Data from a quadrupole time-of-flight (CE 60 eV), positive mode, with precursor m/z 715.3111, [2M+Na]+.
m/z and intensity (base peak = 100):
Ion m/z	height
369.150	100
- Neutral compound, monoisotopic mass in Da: 346.1605
- Suggest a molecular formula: C18H20F2N4O
